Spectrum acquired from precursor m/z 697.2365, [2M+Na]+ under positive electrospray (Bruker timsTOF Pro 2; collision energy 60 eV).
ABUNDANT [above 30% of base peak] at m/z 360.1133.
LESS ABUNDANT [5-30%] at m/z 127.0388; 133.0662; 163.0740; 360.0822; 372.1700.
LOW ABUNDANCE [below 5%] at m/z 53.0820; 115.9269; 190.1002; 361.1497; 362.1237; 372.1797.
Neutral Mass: 337.1238
Formula: C16H17F2N3O3
Precursor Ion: C32H34F4N6NaO6+
Fragments: 190.1002 C10H14FNNa+, 127.0388 C6H7O3+
Smiles: COC(=O)CCN(Cc1ccc(F)c(F)c1)C(=O)c1cc(C)n[nH]1
